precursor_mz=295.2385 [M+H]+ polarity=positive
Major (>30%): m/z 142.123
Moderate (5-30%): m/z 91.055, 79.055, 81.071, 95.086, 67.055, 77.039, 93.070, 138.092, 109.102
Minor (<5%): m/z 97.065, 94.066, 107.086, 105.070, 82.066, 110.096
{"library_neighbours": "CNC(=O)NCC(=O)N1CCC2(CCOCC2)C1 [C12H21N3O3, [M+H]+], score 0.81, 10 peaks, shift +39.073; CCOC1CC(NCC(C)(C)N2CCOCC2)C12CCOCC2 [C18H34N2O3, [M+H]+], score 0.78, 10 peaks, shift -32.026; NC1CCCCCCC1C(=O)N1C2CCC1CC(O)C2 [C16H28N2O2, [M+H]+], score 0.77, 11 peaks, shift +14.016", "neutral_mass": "294.2307", "formula": "C17H30N2O2", "smiles": "NC1CCCCCCC1C(=O)N1CCC2(CCOCC2)C1", "instrument": "Bruker timsTOF Pro 2", "collision_energy": "60 eV", "ccs": "177.2"}
